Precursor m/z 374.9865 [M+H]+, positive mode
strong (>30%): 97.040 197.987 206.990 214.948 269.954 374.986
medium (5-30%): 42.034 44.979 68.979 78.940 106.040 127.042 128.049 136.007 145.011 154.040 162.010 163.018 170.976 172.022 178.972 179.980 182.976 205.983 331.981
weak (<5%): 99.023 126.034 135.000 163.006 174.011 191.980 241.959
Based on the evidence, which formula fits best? C16H8Cl2N4OS
Any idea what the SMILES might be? O=c1[nH]c(-c2ncccn2)nc2cc(-c3ccc(Cl)cc3Cl)sc12
Proper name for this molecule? 6-(2,4-dichlorophenyl)-2-(pyrimidin-2-yl)-3H,4H-thieno[3,2-d]pyrimidin-4-one
MS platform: Orbitrap ID-X, MSn scans merged into one pseudo-MS2
Energy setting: stepped or merged NCE 20/40/60
